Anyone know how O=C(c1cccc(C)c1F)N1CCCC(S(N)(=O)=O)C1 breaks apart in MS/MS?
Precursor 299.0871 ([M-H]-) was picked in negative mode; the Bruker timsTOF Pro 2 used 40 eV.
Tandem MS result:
s >30%: 79.9816 [H2NO2S-]
m 5-30%: 78.9733 [HNO2S-], 109.0463 [C7H6F-]
w <5%: 61.9714 [NOS-], 63.9627 [O2S-], 89.0400 [C7H5-]
Ion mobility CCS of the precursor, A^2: 169.1
